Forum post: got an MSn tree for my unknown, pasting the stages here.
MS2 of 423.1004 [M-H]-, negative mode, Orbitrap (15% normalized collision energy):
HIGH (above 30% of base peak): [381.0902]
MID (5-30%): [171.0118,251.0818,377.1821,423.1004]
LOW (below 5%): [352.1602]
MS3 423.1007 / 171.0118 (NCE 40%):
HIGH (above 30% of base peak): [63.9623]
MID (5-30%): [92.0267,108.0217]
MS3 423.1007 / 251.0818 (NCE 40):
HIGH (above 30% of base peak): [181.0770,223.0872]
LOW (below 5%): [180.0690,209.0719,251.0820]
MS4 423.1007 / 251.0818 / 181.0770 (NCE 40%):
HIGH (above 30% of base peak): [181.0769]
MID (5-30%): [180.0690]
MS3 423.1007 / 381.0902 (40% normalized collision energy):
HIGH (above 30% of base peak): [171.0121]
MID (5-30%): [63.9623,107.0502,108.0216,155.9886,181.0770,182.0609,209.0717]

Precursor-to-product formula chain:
C22H19N2O5S-, minus C15H12N2O2 gives C7H7O3S-
C22H19N2O5S-, minus C7H8O3S gives C15H11N2O2-, minus C3H2O2 gives C12H9N2-
C22H19N2O5S-, minus C2H2O gives C20H17N2O4S-
1. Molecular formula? C22H20N2O5S
2. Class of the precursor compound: Benzenoids > Benzene and substituted derivatives > Sulfanilides
3. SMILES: COc1ccc(S(=O)(=O)N(C(C)=O)c2ccccc2C=Cc2cc[n+]([O-])cc2)cc1
